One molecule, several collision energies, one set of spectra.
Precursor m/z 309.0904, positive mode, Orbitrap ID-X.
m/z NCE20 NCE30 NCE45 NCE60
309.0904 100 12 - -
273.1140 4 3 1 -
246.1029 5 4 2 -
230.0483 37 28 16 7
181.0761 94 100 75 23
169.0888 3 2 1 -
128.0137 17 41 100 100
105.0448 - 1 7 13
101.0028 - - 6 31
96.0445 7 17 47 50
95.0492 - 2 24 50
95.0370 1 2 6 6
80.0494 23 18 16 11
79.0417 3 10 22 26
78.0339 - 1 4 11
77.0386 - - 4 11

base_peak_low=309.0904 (C17H14ClN4+); base_peak_high=128.0137 (C5H5ClN2+)
Question: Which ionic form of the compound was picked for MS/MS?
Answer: [M+H]+
Question: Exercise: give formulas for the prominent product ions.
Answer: 230.0483 C12H9ClN3+; 181.0761 C12H9N2+; 128.0137 C5H5ClN2+; 105.0448 C6H5N2+; 80.0494 C5H6N+; 79.0417 C5H5N+; 78.0339 C5H4N+; 77.0386 C6H5+
Question: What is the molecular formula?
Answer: C17H13ClN4
Question: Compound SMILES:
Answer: Clc1ccc(NN=C(c2ccccc2)c2ccccn2)nc1
Question: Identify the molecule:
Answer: JIB 04
